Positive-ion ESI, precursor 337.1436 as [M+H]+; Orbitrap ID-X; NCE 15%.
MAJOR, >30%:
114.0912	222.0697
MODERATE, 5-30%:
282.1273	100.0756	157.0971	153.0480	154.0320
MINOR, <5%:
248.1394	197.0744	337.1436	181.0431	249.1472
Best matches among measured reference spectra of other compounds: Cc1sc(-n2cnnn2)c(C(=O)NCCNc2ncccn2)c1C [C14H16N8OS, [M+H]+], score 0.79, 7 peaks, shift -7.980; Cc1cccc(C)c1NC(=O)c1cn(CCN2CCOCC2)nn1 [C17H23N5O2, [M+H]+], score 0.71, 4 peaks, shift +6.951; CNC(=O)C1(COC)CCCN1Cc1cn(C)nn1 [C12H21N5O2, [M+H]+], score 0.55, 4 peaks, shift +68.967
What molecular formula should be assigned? C14H20N6O2S
Formula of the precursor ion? C14H21N6O2S+
For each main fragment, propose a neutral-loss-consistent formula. 197.0744 C9H13N2OS+, 157.0971 C7H13N2O2+, 154.0320 C7H8NOS+, 114.0912 C6H12NO+, 100.0756 C5H10NO+
SMILES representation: Cc1sc(-n2cnnn2)c(C(=O)NCCN2CCOCC2)c1C
